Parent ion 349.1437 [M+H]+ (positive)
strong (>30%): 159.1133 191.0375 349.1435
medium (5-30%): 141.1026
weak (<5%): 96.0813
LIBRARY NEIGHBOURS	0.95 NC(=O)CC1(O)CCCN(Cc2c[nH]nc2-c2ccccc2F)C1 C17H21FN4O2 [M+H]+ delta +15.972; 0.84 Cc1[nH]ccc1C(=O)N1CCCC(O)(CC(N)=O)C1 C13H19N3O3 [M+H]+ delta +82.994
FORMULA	C17H21ClN4O2
SMILES	NC(=O)CC1(O)CCCN(Cc2c[nH]nc2-c2cccc(Cl)c2)C1
NAME	2-(1-{[3-(3-chlorophenyl)-1H-pyrazol-4-yl]methyl}-3-hydroxypiperidin-3-yl)acetamide
INSTRUMENT	Bruker timsTOF Pro 2
COLLISION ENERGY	20 eV
CCS	176.6
